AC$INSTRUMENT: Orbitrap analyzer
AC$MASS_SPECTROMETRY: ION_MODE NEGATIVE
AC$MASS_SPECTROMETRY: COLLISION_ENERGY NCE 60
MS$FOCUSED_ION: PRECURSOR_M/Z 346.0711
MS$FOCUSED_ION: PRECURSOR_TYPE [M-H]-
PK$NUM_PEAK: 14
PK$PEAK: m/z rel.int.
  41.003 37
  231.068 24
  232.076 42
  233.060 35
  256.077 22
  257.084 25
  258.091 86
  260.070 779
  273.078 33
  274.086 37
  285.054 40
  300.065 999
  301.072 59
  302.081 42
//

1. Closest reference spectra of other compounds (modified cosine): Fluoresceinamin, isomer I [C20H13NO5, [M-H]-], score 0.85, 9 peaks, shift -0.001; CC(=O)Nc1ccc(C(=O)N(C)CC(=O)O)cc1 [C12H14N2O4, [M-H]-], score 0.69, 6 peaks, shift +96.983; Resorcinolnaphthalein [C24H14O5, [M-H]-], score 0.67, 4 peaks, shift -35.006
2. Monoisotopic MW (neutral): 347.0794
3. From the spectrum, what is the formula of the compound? C20H13NO5
4. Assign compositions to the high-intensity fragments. 302.081 C19H12NO3-; 301.072 C19H11NO3-; 300.065 C19H10NO3-; 285.054 C19H9O3-; 258.091 C18H12NO-
5. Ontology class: 1-benzopyrans
6. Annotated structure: Nc1ccc2c(c1)C(=O)OC21c2ccc(O)cc2Oc2cc(O)ccc21
7. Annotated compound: 5-Aminofluorescein
